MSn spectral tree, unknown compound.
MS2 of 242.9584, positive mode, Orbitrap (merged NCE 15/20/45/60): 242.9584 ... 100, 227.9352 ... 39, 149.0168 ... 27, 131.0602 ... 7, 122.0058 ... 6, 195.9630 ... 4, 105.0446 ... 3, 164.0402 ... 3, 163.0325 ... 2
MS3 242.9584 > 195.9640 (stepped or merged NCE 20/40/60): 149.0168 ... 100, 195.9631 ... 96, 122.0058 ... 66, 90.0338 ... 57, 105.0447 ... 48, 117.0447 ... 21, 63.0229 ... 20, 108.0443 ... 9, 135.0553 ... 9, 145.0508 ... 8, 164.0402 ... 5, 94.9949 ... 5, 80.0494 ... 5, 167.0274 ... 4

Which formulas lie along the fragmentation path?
C8H8BrN2S+ -(CH3S)-> C7H5BrN2+
1. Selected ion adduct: [M+H]+
2. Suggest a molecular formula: C8H7BrN2S
3. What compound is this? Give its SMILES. CSc1nc2ccc(Br)cc2[nH]1
4. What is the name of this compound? 6-bromo-2-methylsulfanyl-1H-benzimidazole
